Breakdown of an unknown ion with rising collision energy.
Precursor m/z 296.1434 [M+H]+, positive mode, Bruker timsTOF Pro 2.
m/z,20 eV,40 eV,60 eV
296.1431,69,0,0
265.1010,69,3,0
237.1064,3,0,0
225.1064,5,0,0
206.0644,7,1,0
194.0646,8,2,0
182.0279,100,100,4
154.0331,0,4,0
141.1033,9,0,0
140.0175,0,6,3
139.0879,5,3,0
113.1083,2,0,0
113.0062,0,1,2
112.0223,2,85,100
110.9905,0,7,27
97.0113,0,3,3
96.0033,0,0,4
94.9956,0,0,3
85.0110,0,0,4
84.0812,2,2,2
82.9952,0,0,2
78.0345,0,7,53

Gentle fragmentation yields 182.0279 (C8H8NO2S+) as the main ion, while stronger fragmentation makes 112.0223 (C5H6NS+) the main ion.
- Fragment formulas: 265.1010 C13H17N2O2S+; 182.0279 C8H8NO2S+; 112.0223 C5H6NS+; 110.9905 C5H3OS+; 78.0345 C5H4N+
- What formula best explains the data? C14H21N3O2S
- Tentative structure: CNC1CCCN(C(=O)c2ccc(CNC(C)=O)s2)C1
